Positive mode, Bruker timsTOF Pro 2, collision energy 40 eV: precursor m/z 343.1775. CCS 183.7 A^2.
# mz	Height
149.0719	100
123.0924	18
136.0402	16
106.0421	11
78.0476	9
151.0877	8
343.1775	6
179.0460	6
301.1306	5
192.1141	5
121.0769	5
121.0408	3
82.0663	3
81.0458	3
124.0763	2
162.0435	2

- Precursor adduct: [M+H]+
- What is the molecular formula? C18H22N4O3
- Give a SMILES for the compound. CC(C)N(Cc1ccc([N+](=O)[O-])cc1)C(=O)c1cnn2c1CCCC2
